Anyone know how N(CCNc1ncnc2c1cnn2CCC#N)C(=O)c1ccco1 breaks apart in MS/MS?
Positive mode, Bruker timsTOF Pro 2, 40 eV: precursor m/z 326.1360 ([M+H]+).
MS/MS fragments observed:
strong (>30%): 95.013 [C5H3O2+] 138.055 [C7H8NO2+] 215.104 [C10H11N6+]
medium (5-30%): 136.062 [C5H6N5+] 162.078 [C7H8N5+] 174.078 [C8H8N5+] 189.089 [C8H9N6+] 308.127 [C15H14N7O+]
